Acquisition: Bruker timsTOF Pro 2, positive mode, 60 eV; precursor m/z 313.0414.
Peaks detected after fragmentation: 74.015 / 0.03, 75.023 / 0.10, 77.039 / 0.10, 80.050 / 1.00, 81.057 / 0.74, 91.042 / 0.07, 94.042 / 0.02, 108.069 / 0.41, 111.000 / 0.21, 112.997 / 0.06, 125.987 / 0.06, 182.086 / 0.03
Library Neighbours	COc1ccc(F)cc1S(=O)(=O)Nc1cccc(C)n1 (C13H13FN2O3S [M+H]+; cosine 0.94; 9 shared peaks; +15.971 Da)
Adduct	[M+H]+
Formula	C13H13ClN2O3S
Fragments	111.000 C6H4Cl+; 108.069 C6H8N2+; 80.050 C5H6N+
Diagnostic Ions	77.039 = phenyl
Groups	methoxy, sulfonamide, benzene ring, pyridine, aryl chloride
Smiles	COc1ccc(Cl)cc1S(=O)(=O)Nc1cccc(C)n1
Name	5-chloro-2-methoxy-N-(6-methylpyridin-2-yl)benzene-1-sulfonamide
